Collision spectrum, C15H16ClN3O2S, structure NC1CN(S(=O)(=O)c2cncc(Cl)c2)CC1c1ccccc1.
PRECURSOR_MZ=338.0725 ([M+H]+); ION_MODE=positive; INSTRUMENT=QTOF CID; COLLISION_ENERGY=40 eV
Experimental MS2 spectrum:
76.0192 | 7 C5H2N+; 91.0546 | 6 C7H7+; 92.0623 | 2 C7H8+; 111.9955 | 100 C5H3ClN+; 114.0110 | 3 C5H5ClN+; 115.0547 | 11 C9H7+; 117.0704 | 20 C9H9+; 127.0551 | 5 C10H7+; 128.0619 | 9 C10H8+; 129.0704 | 28 C10H9+; 130.0674 | 9; 132.0813 | 4 C9H10N+; 143.0735 | 3 C10H9N+; 144.0814 | 43 C10H10N+; 175.9573 | 2 C5H3ClNO2S+; 192.9840 | 3
